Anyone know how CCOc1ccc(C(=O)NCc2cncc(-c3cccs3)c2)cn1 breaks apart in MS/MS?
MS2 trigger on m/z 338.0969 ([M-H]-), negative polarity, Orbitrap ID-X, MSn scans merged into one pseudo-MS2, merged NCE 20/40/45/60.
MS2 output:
High (>30%):
94.0297 [C5H4NO-] 338.0970 [C18H16N3O2S-]
Mid (5-30%):
56.9803 76.0186 [C5H2N-] 160.0224 [C9H6NS-] 215.0279 [C11H7N2OS-]
Low (<5%):
41.0031 [C2HO-] 93.0214 [C5H3NO-]
